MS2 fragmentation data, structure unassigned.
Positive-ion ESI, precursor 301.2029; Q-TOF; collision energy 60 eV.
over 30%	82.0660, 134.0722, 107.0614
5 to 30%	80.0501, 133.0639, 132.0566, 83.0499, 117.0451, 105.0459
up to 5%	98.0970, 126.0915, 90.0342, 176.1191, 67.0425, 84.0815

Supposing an [M+H]+ ion, M works out to 301.2029 - 1.0073 = 300.1956 Da.
10 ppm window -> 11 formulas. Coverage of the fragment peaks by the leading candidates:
C14H25FN4O2 -1.8 ppm, 61%
C17H24N4O +2.0 ppm, 100%
C15H29N2O2P -3.5 ppm, 85%
C10H21FN10 +7.2 ppm, 93%
C14H28N4OS -9.2 ppm, 61%
best_formula=C17H24N4O ppm_error=+2.0 rdbe=8
Given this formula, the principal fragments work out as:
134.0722 C7H8N3+, loss of C10H17NO
132.0566 C7H6N3+, loss of C10H19NO
126.0915 C7H12NO+, loss of C10H13N3
117.0451 C7H5N2+, loss of C10H20N2O
107.0614 C6H7N2+, loss of C11H18N2O
98.0970 C6H12N+, loss of C11H13N3O
83.0499 C5H7O+, loss of C12H18N4
82.0660 C5H8N+, loss of C12H17N3O
80.0501 C5H6N+, loss of C12H19N3O
Solution: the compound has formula C17H24N4O and SMILES CC(C)n1cc2cc(NC(=O)CC3CCNCC3)ccc2n1.
